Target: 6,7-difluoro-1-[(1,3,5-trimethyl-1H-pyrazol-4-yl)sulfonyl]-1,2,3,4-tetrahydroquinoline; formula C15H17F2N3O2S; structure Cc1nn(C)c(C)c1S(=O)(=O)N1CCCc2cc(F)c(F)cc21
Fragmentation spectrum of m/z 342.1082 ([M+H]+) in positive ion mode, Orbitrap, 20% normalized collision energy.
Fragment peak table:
mz,intensity,formula
56.0495,78,C3H6N+
110.0838,283,C6H10N2+
111.0914,22,C6H11N2+
126.0791,23,
168.0623,74,C9H8F2N+
169.0700,585,
173.0382,291,C6H9N2O2S+
174.0456,38,
175.0538,256,C6H11N2O2S+
342.1083,999,C15H18F2N3O2S+
